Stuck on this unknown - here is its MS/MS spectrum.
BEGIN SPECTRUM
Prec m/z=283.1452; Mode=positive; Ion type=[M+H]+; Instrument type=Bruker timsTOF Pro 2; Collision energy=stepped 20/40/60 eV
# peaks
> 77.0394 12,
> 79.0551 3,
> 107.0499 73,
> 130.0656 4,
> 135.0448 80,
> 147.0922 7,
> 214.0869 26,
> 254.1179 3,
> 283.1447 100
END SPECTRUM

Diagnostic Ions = 77.0394 = phenyl
Formula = C17H18N2O2
Rdbe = 10
Groups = carboxylic acid, tertiary amine, benzene ring, pyridine, pyrrolidine
Smiles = O=C(O)c1ccc(CN2CCCC2c2ccncc2)cc1
Name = 4-{[2-(pyridin-4-yl)pyrrolidin-1-yl]methyl}benzoic acid
